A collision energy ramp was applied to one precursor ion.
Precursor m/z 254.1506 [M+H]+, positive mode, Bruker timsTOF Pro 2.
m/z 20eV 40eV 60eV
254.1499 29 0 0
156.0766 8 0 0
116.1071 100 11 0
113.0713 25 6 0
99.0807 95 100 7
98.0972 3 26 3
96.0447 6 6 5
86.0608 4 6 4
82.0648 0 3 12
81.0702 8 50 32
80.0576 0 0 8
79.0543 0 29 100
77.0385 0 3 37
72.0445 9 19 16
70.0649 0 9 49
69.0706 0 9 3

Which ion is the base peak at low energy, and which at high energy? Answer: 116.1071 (C6H14NO+) and 79.0543 (C6H7+), respectively.
{"formula": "C12H19N3O3", "smiles": "Cc1noc(C)c1NC(=O)NC(C)C1CCCO1"}
